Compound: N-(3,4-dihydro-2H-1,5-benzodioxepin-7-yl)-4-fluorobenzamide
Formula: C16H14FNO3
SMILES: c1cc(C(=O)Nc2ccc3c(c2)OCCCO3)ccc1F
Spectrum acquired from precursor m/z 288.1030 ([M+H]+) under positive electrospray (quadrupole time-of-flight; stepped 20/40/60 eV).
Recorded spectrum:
288.1050   1000 (C16H15FNO3+)
270.0932   23 (C16H13FNO2+)
164.0714   47
123.0253   696 (C7H4FO+)
95.0303   391 (C6H4F+)
75.0243   52
74.0165   30
